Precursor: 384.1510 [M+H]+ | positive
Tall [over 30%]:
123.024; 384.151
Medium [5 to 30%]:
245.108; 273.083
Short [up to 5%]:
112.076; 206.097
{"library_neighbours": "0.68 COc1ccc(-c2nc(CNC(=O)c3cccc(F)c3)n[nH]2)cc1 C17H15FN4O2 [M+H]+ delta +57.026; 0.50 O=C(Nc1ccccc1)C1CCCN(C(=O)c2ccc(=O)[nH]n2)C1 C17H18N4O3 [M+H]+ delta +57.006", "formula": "C21H19F2N3O2", "precursor_ion": "C21H20F2N3O2+", "fragments": "245.108 C14H14FN2O+; 206.097 C12H13FNO+; 123.024 C7H4FO+", "smiles": "O=C(c1ccc(F)cc1)N1CCCC(c2nnc(Cc3ccc(F)cc3)o2)C1", "instrument": "Orbitrap ID-X", "collision_energy": "NCE 20"}
